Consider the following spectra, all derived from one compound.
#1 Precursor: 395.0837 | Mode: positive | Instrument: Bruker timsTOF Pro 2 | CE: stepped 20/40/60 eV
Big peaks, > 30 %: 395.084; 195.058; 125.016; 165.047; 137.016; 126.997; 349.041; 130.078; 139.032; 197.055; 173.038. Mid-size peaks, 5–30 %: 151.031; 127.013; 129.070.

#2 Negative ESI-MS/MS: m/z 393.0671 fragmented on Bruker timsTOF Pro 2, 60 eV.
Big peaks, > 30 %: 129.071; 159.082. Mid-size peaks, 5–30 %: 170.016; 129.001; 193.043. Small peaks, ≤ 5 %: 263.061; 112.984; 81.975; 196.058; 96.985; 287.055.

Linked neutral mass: 394.0764 from 395.0837 as [M+H]+; 394.0744 from 393.0671 as [M-H]-
Formula: C18H19ClN2O4S
Fragments: from the [M-H]- precursor, 193.043 C11H10ClO-; 159.082 C11H11O-; 129.071 C10H9-
Smiles: C(=O)(Nc1nc(C(=O)OCC)cs1)C1(c2ccc(Cl)cc2)CCOCC1
